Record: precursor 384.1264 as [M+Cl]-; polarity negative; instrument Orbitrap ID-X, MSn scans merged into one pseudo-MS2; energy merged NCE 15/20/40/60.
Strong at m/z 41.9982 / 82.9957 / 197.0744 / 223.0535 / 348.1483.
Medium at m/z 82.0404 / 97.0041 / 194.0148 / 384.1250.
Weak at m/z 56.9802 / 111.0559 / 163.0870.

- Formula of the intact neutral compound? C16H23N5O2S
- Major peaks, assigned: 348.1483 C16H22N5O2S-, 82.9957 C4H3S-, 41.9982 CNO-
- Proposed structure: CCCn1nccc1NC(=O)NC(CC)C(=O)NCc1cccs1
